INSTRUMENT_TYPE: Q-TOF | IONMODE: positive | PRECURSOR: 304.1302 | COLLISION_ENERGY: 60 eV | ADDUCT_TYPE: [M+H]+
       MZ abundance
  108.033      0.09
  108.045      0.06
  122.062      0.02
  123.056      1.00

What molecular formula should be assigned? C15H17N3O4
Unsaturation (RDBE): 9
What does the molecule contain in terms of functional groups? carboxylic acid, amide, benzene ring, pyrazole
Top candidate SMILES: CCc1cc(C(=O)N(C)c2ccc(OCC(=O)O)cc2)n[nH]1
Compound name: 2-[4-(N-methyl-5-ethyl-1H-pyrazole-3-amido)phenoxy]acetic acid
